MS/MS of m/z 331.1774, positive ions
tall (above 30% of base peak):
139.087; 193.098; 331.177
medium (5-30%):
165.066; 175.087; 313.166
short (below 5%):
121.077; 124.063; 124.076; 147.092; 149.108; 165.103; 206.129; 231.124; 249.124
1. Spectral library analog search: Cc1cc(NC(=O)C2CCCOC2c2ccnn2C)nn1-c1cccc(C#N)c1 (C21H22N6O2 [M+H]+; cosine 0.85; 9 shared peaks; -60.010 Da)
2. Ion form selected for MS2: [M+H]+
3. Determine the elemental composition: C17H22N4O3
4. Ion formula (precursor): C17H23N4O3+
5. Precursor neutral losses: H2O (water) to 313.166
6. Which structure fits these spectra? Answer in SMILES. COc1cccnc1N(C)C(=O)C1CCCOC1c1ccnn1C
7. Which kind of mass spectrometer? Bruker timsTOF Pro 2
8. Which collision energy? 20 eV
9. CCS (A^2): 175.1
